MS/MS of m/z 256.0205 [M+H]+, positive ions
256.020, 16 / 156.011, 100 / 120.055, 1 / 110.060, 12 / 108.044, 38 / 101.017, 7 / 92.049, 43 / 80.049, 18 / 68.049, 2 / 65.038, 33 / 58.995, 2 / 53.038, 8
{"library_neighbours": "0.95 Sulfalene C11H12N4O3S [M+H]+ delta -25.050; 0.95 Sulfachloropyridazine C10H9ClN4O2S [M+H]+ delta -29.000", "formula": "C9H9N3O2S2", "fragments": "156.011 C6H6NO2S+; 101.017 C3H5N2S+; 92.049 C6H6N+", "class": "Benzene and substituted derivatives / Benzenesulfonamides", "smiles": "Nc1ccc(S(=O)(=O)Nc2nccs2)cc1", "name": "sulfathiazole", "instrument": "Orbitrap ID-X, MSn scans merged into one pseudo-MS2", "collision_energy": "merged NCE 20/30/40/60"}
